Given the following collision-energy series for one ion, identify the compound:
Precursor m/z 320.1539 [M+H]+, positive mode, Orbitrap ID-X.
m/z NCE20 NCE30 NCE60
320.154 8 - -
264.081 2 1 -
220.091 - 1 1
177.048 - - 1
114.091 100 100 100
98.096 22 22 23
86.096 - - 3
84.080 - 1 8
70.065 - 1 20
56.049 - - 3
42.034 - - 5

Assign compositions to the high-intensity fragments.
114.091 C6H12NO+; 98.096 C6H12N+; 70.065 C4H8N+
Formula:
C15H21N5OS
Putative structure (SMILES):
n1nc(-c2ccc(C)cc2)n(N)c1SCCN1CCOCC1
